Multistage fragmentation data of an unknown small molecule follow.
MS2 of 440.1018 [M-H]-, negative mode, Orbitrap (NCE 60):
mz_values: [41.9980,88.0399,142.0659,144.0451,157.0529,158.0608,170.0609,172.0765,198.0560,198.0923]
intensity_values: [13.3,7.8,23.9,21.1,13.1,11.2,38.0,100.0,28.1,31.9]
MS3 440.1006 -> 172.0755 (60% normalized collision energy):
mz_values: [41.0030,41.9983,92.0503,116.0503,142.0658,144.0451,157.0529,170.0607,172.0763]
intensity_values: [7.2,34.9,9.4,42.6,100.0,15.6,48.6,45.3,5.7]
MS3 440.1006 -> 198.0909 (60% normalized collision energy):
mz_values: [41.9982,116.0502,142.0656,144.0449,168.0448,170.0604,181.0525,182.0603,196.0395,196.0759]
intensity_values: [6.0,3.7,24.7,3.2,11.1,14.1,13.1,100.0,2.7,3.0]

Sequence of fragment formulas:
C22H19ClN3O5- -(C11H9ClN2O4)-> C11H10NO-
Question: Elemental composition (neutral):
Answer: C22H20ClN3O5
Question: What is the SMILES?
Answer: CC(NC(=O)C(Cc1cc(=O)[nH]c2ccccc12)NC(=O)c1ccc(Cl)cc1)C(=O)O
